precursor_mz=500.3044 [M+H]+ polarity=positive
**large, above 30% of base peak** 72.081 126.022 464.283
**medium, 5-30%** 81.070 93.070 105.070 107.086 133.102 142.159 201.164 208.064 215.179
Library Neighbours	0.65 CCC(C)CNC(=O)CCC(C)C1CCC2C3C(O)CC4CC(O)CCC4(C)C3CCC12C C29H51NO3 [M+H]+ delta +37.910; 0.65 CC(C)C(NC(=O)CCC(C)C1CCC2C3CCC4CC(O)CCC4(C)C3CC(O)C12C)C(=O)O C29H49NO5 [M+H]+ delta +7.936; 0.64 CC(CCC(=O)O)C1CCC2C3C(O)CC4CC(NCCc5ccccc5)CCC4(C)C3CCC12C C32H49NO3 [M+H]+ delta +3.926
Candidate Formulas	C26H45NO6S (+0.7 ppm), C26H43ClFN3O3 (-1.2 ppm), C22H44F2N3O5P (-3.1 ppm), C24H42FN5O3S (-4.2 ppm); 51 CHNOPSFCl formulas within 5 ppm
Formula	C26H45NO6S
Neutral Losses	H4O2 (two waters) to 464.283
Class	Lipids and lipid-like molecules > Steroids and steroid derivatives > Bile acids, alcohols and derivatives
Np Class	Terpenoids; Steroids
Smiles	CC(CCC(=O)NCCS(=O)(=O)O)C1CCC2C3C(O)CC4CC(O)CCC4(C)C3CCC12C
Reported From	Homo sapiens
Instrument	Orbitrap ID-X
Collision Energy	stepped or merged NCE 20/30/60
